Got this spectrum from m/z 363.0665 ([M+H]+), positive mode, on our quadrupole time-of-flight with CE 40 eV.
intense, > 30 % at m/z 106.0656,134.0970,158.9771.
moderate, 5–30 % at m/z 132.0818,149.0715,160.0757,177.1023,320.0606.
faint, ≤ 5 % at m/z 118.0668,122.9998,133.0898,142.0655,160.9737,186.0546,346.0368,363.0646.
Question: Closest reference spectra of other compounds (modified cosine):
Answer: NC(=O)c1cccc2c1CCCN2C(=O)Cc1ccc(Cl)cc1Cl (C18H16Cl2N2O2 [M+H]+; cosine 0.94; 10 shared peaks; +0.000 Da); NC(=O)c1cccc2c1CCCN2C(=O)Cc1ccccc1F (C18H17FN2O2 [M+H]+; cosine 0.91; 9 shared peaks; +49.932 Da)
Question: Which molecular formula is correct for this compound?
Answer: C18H16Cl2N2O2
Question: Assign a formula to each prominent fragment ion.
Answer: 320.0606 C17H16Cl2NO+; 177.1023 C10H13N2O+; 160.0757 C10H10NO+; 158.9771 C7H5Cl2+; 149.0715 C8H9N2O+; 134.0970 C9H12N+; 132.0818 C9H10N+; 106.0656 C7H8N+
Question: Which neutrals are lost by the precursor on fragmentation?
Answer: CHNO (isocyanic acid) to 320.0606
Question: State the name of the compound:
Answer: 1-[2-(3,4-dichlorophenyl)acetyl]-1,2,3,4-tetrahydroquinoline-5-carboxamide
Question: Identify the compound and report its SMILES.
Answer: NC(=O)c1cccc2c1CCCN2C(=O)Cc1ccc(Cl)c(Cl)c1
